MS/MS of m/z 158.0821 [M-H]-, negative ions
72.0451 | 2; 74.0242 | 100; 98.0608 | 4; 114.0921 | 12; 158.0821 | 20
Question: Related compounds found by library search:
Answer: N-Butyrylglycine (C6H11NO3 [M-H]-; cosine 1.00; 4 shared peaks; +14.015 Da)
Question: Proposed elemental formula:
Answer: C7H13NO3
Question: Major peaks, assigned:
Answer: 114.0921 C6H12NO-; 98.0608 C5H8NO-; 74.0242 C2H4NO2-
Question: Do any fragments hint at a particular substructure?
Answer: 74.0242 = glycinate
Question: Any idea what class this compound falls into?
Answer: Organic acids and derivatives > Carboxylic acids and derivatives > Amino acids, peptides, and analogues
Question: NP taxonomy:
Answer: Amino acids and Peptides / Small peptides / Dipeptides
Question: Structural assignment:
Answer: C(=O)(CC(C)C)NCC(=O)O
Question: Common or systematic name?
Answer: N-Isovaleroylglycine
Question: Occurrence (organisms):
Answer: Homo sapiens
Question: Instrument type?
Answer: Orbitrap ID-X, MSn scans merged into one pseudo-MS2
Question: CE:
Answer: stepped or merged NCE 20/30/40/60
